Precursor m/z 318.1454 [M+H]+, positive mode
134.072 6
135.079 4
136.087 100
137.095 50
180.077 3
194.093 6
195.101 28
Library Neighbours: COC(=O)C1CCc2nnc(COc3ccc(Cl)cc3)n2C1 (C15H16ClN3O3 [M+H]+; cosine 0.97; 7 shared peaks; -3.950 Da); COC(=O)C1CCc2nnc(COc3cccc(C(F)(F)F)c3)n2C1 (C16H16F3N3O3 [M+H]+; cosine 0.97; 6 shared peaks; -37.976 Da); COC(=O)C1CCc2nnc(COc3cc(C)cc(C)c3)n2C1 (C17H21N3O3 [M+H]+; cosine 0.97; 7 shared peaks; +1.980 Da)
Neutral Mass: 317.1376
Formula: C16H19N3O4
Precursor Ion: C16H20N3O4+
Groups: ester; methoxy; benzene ring
Smiles: COC(=O)C1CCc2nnc(COc3ccc(OC)cc3)n2C1
Instrument: Bruker timsTOF Pro 2
Collision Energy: 40 eV
Ccs: 176.9
